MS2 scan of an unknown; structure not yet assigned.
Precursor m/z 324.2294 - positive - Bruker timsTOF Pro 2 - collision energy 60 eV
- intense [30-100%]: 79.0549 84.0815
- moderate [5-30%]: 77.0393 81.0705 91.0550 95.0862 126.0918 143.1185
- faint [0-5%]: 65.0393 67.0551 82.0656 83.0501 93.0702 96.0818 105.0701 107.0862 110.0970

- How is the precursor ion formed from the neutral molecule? [M+H]+
- Give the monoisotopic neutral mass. 323.2209
- PRECURSOR_FORMULA: C17H30N3O3+
- The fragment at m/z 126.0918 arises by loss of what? C10H18N2O2
- Determine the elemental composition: C17H29N3O3
- Unsaturation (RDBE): 5
- Structure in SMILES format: CC(=O)NC1CCCN(C(=O)CNC2(C3CC3)CCOCC2)C1
